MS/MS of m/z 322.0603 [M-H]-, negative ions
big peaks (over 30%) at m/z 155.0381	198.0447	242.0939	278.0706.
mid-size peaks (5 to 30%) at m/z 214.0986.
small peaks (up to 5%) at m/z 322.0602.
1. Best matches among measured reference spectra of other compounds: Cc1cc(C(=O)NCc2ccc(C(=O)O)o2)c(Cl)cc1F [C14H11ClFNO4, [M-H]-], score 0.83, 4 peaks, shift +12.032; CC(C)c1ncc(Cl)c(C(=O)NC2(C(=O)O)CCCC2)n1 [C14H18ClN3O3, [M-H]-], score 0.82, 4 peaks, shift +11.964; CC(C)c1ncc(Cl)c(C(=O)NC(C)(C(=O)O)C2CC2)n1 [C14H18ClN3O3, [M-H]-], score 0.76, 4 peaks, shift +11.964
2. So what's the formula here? C14H14ClN3O4
3. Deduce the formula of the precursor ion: C14H13ClN3O4-
4. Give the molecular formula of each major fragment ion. 278.0706 C13H13ClN3O2-, 242.0939 C13H12N3O2-, 214.0986 C12H12N3O-, 198.0447 C8H9ClN3O-, 155.0381 C7H8ClN2-
5. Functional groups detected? carboxylic acid; amide; furan; pyrimidine; aryl chloride
6. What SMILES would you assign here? c1(C(=O)O)ccc(CNC(=O)c2nc(C(C)C)ncc2Cl)o1
7. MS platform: Bruker timsTOF Pro 2
8. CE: 20 eV
9. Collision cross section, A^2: 179.3
